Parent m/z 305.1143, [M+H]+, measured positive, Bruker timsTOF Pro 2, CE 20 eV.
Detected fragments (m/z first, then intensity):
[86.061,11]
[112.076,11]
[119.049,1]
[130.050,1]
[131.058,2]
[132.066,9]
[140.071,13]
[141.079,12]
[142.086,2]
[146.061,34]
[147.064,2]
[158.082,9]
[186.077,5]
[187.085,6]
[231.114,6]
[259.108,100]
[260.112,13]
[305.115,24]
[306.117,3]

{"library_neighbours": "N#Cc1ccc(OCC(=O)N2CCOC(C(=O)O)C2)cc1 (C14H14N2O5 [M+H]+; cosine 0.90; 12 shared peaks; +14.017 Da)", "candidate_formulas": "C15H16N2O5 (+3.6 ppm), C10H22F2N2O2S2 (-6.8 ppm), C12H20N2O5S (-7.5 ppm), C16H17FN2OS (+8.1 ppm); 50 CHNOPSFCl formulas within 10 ppm", "formula": "C15H16N2O5", "neutral_losses": "CH2O2 (formic acid (or H2O + CO)) to 259.108", "smiles": "O=C(C(C)Oc1ccccc1C#N)N1CCOC(C(=O)O)C1"}
